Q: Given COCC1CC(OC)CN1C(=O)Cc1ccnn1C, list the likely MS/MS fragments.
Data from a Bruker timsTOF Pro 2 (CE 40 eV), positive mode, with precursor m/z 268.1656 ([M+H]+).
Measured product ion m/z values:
strong (>30%): 82.065 95.061 123.056
medium (5-30%): 71.050 80.050 97.065 114.092 236.140
